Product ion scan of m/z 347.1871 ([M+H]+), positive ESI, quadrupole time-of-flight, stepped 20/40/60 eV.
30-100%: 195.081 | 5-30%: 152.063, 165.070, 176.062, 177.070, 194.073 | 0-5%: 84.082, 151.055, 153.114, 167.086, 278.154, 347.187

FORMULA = C21H22N4O
SMILES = O=C(c1ccccc1Cc1ccccc1)N1CCC(n2ccnn2)CC1
